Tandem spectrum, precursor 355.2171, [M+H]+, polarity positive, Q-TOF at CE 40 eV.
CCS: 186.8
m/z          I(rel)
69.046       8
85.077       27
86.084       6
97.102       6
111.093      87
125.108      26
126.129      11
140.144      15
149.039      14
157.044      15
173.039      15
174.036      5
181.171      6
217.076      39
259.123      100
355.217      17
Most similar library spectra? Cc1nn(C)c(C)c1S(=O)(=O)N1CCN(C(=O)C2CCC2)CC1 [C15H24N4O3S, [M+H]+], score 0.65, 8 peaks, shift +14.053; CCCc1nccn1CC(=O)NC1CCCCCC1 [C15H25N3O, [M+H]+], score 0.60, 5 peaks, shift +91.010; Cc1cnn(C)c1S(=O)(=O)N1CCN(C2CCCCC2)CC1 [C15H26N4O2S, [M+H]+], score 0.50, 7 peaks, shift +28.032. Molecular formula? C17H30N4O2S. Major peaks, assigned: 259.123 C10H19N4O2S+; 157.044 C6H9N2OS+; 125.108 C7H13N2+; 111.093 C6H11N2+; 85.077 C4H9N2+. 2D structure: CC1CCC(N2CCN(S(=O)(=O)c3cn(C(C)C)cn3)CC2)CC1.
